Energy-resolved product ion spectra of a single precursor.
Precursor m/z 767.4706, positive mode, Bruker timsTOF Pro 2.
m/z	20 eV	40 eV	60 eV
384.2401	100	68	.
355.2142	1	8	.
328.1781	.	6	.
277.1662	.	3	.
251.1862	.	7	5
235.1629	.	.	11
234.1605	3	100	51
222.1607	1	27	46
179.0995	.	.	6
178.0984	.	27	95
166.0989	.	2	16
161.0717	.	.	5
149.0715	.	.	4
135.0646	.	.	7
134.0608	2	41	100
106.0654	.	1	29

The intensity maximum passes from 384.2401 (C21H30N5O2+) at low energy to 134.0608 (C8H8NO+) at high energy.
Adduct	[2M+H]+
Fragments	384.2401 C21H30N5O2+; 234.1605 C13H20N3O+; 222.1607 C12H20N3O+; 178.0984 C9H12N3O+; 166.0989 C8H12N3O+; 134.0608 C8H8NO+; 106.0654 C7H8N+
Formula	C21H29N5O2
Smiles	Cn1cc(C2C(CNC(=O)c3cc[nH]c3C3CC3)CC(=O)N2C(C)(C)C)cn1
